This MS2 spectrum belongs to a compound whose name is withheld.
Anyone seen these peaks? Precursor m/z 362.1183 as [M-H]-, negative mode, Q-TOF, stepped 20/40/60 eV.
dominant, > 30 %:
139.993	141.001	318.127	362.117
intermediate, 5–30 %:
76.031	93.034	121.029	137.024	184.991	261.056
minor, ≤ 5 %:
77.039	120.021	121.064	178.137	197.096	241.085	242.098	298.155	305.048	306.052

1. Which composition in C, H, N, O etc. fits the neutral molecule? C17H21N3O4S
2. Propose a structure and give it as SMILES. CCC(C)n1ncc(NS(=O)(=O)c2ccc(C(=O)O)cc2)c1C1CC1
